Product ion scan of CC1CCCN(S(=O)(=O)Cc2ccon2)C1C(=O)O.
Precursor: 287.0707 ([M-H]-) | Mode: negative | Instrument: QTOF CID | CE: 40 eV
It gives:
63.9619  4 <O2S->
82.0296  24 <C4H4NO->
142.0875  100 <C7H12NO2->
145.9912  6 <C4H4NO3S->
